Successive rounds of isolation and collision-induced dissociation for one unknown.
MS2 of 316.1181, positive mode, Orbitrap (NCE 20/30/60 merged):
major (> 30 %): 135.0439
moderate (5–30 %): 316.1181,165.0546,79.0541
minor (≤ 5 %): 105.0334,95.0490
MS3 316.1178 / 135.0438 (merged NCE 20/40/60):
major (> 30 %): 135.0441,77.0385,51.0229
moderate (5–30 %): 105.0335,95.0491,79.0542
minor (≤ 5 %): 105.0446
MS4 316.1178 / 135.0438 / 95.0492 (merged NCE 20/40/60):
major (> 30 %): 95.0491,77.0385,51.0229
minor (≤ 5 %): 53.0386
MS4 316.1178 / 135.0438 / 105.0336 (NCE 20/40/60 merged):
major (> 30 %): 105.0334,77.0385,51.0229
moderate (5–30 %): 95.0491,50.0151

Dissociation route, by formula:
C17H18NO5+, minus C9H11NO3 gives C8H7O2+, minus C2O gives C6H7O+
C17H18NO5+, minus C9H11NO3 gives C8H7O2+, minus CH2O gives C7H5O+
{"adduct": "[M+H]+", "formula": "C17H17NO5", "smiles": "COc1cccc(OC)c1C(=O)NCc1ccc2c(c1)OCO2"}
